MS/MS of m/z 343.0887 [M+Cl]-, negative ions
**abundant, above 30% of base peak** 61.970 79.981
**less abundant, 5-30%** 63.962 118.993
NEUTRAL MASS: 308.1195
FORMULA: C15H20N2O3S
SMILES: c1(C2(C(=O)N3CCC(S(N)(=O)=O)C3)CC2)cccc(C)c1
INSTRUMENT: Orbitrap ID-X
COLLISION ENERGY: NCE 60
